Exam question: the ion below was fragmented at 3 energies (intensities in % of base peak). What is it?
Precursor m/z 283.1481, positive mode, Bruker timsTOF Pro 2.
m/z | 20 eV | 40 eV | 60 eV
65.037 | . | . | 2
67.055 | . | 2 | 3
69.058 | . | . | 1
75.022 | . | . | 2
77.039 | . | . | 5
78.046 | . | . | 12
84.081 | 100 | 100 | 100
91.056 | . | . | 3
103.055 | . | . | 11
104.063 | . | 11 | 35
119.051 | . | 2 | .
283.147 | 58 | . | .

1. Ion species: [M+H]+
2. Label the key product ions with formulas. 104.063 C8H8+; 103.055 C8H7+; 84.081 C5H10N+; 78.046 C6H6+
3. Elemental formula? C14H22N2O2S
4. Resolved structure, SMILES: CS(=O)(=O)Cc1ccc(CNC2CCCNC2)cc1
